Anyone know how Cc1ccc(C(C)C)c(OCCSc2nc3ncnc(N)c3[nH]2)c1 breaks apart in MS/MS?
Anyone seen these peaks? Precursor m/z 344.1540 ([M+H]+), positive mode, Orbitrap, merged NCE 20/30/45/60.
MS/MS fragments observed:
BEGIN PEAKS
105.0697 ... 3% = C8H9+
121.0646 ... 3% = C8H9O+
135.0803 ... 3% = C9H11O+
137.0705 ... 6%
139.0071 ... 6%
166.0182 ... 33% = C5H4N5S+
167.0259 ... 32% = C5H5N5S+
168.0338 ... 10% = C5H6N5S+
177.0229 ... 7% = C7H5N4S+
194.0494 ... 78% = C7H8N5S+
230.1288 ... 20%
344.1535 ... 100% = C17H22N5OS+
END PEAKS
